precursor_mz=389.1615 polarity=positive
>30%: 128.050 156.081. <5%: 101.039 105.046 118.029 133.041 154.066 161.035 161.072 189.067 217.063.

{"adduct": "[M+H]+", "candidate_formulas": "C22H20N4O3 (+1.8 ppm), C18H25FO8 (+2.3 ppm), C16H25ClN4O5 (+7.4 ppm), C20H30Cl2O3 (-7.7 ppm); 117 CHNOPSFCl formulas within 10 ppm", "formula": "C22H20N4O3", "precursor_ion": "C22H21N4O3+", "fragments": "156.081 C11H10N+, 128.050 C9H6N+", "smiles": "CCn1c(=O)[nH]c2cc(C(=O)NCCc3ccc4ccccc4n3)ccc2c1=O", "instrument": "Bruker timsTOF Pro 2", "collision_energy": "60 eV", "ccs": "201.8"}
